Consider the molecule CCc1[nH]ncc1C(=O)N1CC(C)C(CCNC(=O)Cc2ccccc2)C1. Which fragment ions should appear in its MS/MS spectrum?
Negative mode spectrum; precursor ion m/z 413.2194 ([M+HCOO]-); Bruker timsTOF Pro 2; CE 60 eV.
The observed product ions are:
91.056/0.084 (C7H7-);95.062/0.046 (C5H7N2-);232.147/0.261 (C13H18N3O-);275.153/1.000 (C14H19N4O2-);276.151/0.066;276.161/0.038
